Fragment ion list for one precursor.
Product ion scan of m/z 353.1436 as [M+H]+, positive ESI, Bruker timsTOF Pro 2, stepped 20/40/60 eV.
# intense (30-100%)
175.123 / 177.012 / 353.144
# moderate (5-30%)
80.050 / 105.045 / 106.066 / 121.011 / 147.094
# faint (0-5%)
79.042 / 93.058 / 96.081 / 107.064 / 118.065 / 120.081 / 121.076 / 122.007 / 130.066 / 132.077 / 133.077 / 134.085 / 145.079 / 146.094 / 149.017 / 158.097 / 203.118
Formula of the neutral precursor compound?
C19H20N4OS
Detected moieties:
amide, pyridine, thiophene, pyrazole
Tentative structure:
s1c(C(=O)N2CCCCCC2c2ccncc2)ccc1-c1cc[nH]n1
